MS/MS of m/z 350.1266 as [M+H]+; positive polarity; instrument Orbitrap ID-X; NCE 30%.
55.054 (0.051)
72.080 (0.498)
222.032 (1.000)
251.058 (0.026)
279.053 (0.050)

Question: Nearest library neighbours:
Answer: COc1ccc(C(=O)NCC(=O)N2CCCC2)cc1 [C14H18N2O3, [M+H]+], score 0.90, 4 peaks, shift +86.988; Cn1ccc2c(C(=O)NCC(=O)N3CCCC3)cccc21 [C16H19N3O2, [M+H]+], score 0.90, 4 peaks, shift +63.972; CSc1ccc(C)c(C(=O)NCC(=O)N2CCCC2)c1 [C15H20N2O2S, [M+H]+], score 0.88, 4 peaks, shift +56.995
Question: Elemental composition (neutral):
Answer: C17H20ClN3O3
Question: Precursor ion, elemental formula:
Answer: C17H21ClN3O3+
Question: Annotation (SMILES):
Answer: c1c(N2CCCC2=O)ccc(Cl)c1C(=O)N1CC(=O)NCC1(C)C
Question: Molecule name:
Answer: 4-[2-chloro-5-(2-oxopyrrolidin-1-yl)benzoyl]-5,5-dimethylpiperazin-2-one
